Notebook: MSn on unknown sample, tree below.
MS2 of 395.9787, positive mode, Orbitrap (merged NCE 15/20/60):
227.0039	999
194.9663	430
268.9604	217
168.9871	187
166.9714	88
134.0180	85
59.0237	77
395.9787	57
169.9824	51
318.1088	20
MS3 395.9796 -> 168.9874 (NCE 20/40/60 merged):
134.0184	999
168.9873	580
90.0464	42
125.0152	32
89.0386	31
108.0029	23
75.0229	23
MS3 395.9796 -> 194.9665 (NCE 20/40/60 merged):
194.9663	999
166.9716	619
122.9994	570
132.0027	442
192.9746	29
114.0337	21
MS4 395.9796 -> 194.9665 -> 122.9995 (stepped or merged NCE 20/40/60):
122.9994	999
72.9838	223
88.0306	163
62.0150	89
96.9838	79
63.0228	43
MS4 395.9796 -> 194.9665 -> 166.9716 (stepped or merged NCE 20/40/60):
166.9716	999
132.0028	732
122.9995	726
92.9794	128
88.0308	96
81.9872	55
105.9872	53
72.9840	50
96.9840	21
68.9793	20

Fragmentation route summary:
C16H12Cl2N3OS2+ -(C8H6ClN3OS)-> C8H6ClS+
C16H12Cl2N3OS2+ -(C7H8ClN3S)-> C9H4ClOS+ -(CO)-> C8H4ClS+
Q: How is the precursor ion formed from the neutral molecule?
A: [M+H]+
Q: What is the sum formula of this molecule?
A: C16H11Cl2N3OS2
Q: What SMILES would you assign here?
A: O=C(NNC(=S)Nc1ccc(Cl)cc1)c1sc2ccccc2c1Cl
